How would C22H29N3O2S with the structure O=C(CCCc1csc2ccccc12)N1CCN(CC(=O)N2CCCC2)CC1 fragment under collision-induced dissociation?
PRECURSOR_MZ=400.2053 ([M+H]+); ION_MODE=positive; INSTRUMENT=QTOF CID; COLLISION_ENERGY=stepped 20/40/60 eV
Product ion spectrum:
MZ|RA|Ion
99.0920|38|C5H11N2+
147.0271|17|C9H7S+
175.0585|9|C11H11S+
198.1607|45|C10H20N3O+
203.0533|23|C12H11OS+
301.1379|29|C17H21N2OS+
400.2069|100|C22H30N3O2S+
Ion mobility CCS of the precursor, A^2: 192.8
